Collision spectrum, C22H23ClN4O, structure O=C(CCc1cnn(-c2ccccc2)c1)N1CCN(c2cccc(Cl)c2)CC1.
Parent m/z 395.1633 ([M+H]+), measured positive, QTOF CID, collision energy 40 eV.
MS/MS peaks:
strong (>30%): 157.0769 197.0850
medium (5-30%): 154.0426
weak (<5%): 119.0739 130.0660 171.0920 195.0691
CCS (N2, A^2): 187.4
